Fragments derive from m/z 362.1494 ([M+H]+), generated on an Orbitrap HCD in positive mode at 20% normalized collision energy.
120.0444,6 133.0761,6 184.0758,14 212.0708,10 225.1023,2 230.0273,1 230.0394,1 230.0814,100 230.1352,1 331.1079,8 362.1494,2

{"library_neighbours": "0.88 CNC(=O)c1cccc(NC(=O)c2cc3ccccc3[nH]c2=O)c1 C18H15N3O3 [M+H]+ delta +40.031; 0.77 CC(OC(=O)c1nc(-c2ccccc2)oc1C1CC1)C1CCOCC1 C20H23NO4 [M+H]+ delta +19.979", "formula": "C21H19N3O3", "precursor_ion": "C21H20N3O3+", "groups": "amide; benzene ring", "smiles": "CNC(=O)c1cccc(NC(=O)c2nc(-c3ccccc3)oc2C2CC2)c1"}
